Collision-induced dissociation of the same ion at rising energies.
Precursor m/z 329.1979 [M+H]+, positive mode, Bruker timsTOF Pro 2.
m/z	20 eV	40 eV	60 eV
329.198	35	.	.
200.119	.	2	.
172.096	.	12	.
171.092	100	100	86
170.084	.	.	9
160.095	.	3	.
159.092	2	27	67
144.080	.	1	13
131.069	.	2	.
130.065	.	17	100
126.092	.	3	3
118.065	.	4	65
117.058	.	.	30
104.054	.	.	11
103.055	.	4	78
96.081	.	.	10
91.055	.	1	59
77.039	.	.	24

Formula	C18H24N4O2
Smiles	Cc1ncc(CNCC2(C(N)=O)CCOCC2)n1-c1ccccc1
Name	4-({[(2-methyl-1-phenyl-1H-imidazol-5-yl)methyl]amino}methyl)oxane-4-carboxamide
